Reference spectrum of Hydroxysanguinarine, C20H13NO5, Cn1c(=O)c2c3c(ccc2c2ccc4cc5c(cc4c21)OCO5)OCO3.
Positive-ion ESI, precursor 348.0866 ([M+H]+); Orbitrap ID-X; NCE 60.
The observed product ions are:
247.0633|10.6, 262.0862|7.9, 275.0592|7.9, 277.0740|10.3, 305.0683|100.0, 333.0634|71.5
